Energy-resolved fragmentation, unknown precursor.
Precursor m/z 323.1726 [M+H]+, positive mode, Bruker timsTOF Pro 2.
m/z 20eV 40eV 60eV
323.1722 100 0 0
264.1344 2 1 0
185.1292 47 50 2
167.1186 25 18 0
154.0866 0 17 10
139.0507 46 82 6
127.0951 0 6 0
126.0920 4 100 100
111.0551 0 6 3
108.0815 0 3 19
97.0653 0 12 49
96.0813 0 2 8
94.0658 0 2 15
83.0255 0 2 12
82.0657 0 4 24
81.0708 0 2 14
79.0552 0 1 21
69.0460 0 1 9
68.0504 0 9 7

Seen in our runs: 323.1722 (C15H23N4O4+) tops the low-energy scan, 126.0920 (C7H12NO+) tops the high-energy scan.
1. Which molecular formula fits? C15H22N4O4
2. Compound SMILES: CNC(=O)C12CCOCC1CN(C(=O)CCc1nc(C)no1)C2
